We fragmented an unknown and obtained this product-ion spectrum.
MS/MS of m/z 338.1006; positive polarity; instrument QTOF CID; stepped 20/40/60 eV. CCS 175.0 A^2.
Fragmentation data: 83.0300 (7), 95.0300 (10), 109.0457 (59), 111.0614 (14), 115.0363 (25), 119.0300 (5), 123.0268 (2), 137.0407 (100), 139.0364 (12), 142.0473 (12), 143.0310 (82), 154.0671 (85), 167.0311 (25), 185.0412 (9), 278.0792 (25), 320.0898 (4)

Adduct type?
[M+H]+
neutral_monoisotopic_mass:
337.0926
Formula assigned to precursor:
C17H15F3NO3+
MS2 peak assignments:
320.0898 C17H13F3NO2+, 278.0792 C15H11F3NO+, 185.0412 C9H7F2O2+
How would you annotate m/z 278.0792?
C15H11F3NO+
In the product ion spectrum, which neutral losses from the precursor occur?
H2O (water) to 320.0898; C2H4O2 (acetic acid) to 278.0792
Candidate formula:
C17H14F3NO3
Note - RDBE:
10
What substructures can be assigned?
carboxylic acid; amide; benzene ring; aryl fluoride
Connectivity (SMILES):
Cc1cc(F)cc(C(=O)NC(CC(=O)O)c2ccc(F)cc2F)c1
Known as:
3-(2,4-difluorophenyl)-3-[(3-fluoro-5-methylphenyl)formamido]propanoic acid
